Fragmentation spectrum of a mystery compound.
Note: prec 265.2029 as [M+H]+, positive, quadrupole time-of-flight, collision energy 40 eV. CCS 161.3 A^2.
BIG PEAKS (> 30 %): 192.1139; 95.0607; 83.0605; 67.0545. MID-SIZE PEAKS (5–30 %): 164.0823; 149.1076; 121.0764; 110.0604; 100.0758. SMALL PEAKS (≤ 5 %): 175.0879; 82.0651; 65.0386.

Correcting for [M+H]+, the parent compound comes out at 265.2029 - 1.0073 = 264.1956 Da.
Formula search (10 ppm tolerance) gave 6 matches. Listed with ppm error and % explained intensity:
C11H25FN4O2 -2.0 ppm, 4%
C14H24N4O +2.3 ppm, 99%
C12H29N2O2P -3.9 ppm, 4%
C13H28O5 +7.4 ppm, 0%
C7H21FN10 +8.2 ppm, 49%
m/z 192.1139 fits C14H24N4O (as C10H14N3O+) and rules out C7H21FN10.
The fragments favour C14H24N4O (+2.3 ppm; RDBE 5).
Which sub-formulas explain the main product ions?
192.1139 C10H14N3O+, loss of C4H11N
164.0823 C8H10N3O+, loss of C6H15N
149.1076 C9H13N2+, loss of C5H12N2O
121.0764 C7H9N2+, loss of C7H16N2O
110.0604 C6H8NO+, loss of C8H17N3
100.0758 C5H10NO+, loss of C9H15N3
95.0607 C5H7N2+, loss of C9H18N2O
83.0605 C4H7N2+, loss of C10H18N2O
67.0545 C5H7+, loss of C9H18N4O
With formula C14H24N4O, the structure that explains the spectrum is Cc1cnn(C2CCN(C(=O)N(C)C(C)C)CC2)c1.
